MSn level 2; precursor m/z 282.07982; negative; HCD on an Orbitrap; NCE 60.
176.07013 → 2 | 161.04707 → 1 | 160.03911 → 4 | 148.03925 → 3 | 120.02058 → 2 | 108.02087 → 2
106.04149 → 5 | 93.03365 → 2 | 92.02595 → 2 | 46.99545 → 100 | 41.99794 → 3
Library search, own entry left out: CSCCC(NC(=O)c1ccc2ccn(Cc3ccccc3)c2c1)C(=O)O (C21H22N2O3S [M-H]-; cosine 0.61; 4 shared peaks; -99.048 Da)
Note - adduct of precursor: [M-H]-
What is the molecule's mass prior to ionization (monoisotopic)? 283.0878
Candidate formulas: C8H18ClN5O2S (+0.4 ppm), C14H10FN5O (+0.6 ppm), C7H18N5O3PS (+1.1 ppm), C16H14ClN3 (-1.9 ppm), C13H17NO4S (-2.6 ppm); 11 CHNOPSFCl formulas within 5 ppm
What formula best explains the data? C13H17NO4S
Precursor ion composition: C13H16NO4S-
What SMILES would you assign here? COc1ccc(C(=O)NC(CCSC)C(=O)O)cc1
